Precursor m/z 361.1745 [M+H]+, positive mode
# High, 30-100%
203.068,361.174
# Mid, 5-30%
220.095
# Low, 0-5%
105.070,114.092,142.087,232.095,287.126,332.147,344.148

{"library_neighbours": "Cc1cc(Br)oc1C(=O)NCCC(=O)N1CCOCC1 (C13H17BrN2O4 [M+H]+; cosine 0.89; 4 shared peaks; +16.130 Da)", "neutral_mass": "360.1661", "candidate_formulas": "C13H29ClN2O7 (+2.5 ppm), C17H23F3N2O3 (+3.2 ppm), C15H23ClF2N6 (+8.7 ppm), C13H26F2N2O7 (-10.0 ppm); 69 CHNOPSFCl formulas within 10 ppm", "formula": "C17H23F3N2O3", "fragments": "344.148 C17H21F3NO3+; 220.095 C10H13F3NO+; 203.068 C10H10F3O+", "smiles": "Cc1ccc(CNC(=O)C2(CN)CCOCC2)c(OCC(F)(F)F)c1", "instrument": "Bruker timsTOF Pro 2", "collision_energy": "20 eV"}
